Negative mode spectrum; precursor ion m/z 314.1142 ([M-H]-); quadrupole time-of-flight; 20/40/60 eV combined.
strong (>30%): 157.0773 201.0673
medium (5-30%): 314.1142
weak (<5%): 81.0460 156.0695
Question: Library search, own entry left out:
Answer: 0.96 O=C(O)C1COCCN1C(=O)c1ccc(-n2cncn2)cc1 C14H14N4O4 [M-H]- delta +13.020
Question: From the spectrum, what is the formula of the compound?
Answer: C16H17N3O4
Question: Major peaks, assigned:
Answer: 157.0773 C10H9N2-, 81.0460 C4H5N2-
Question: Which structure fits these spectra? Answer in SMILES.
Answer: Cc1cnn(-c2ccc(C(=O)N3CCOCC3C(=O)O)cc2)c1
